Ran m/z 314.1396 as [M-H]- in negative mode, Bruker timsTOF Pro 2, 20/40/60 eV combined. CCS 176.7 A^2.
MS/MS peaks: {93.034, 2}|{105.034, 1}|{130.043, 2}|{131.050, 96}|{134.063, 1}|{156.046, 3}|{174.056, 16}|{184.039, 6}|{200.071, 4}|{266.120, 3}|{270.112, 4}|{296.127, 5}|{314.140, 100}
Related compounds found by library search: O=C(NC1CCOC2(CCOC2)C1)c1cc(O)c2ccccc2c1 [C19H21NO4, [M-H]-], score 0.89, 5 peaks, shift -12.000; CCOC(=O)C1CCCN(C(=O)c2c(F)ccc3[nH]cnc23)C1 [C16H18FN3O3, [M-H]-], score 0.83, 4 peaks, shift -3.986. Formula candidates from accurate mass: C18H21NO4 (-0.6 ppm), C11H21N7O2S (-2.8 ppm), C11H26NO7P (+6.9 ppm), C12H23F2NO6 (-7.8 ppm), C9H26N5O3PS (-8.0 ppm); 35 CHNOPSFCl formulas within 10 ppm. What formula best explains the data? C18H21NO4. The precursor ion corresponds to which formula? C18H20NO4-. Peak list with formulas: 296.127 C18H18NO3-; 270.112 C16H16NO3-; 266.120 C17H16NO2-; 200.071 C12H10NO2-; 184.039 C11H6NO2-; 174.056 C10H8NO2-; 131.050 C9H7O-. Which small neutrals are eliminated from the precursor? H2O (water) to 296.127. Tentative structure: Cc1oc2ccccc2c1C(=O)NC1CC(O)C12CCOCC2.
